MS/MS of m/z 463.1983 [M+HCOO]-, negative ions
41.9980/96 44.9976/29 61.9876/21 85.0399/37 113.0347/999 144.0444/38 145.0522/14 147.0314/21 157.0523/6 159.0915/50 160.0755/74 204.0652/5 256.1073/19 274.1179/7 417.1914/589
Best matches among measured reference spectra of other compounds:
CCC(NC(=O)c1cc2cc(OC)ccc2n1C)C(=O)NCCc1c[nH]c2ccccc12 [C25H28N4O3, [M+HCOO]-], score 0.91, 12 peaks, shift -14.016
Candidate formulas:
C16H30N6O5S (+0.6 ppm), C24H26N4O3 (-0.9 ppm), C18H27N8O2P (+1.5 ppm), C15H32ClFN4O6 (+1.6 ppm), C19H34F4OS2 (+3.3 ppm); 61 CHNOPSFCl formulas within 5 ppm
What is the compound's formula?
C24H26N4O3
Assigned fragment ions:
417.1914 C24H25N4O3-; 41.9980 CNO-
Give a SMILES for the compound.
COc1ccc2c(c1)cc(C(=O)NC(C)C(=O)NCCc1c[nH]c3ccccc13)n2C
MS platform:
Orbitrap ID-X
Which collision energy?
merged NCE 15/20/60
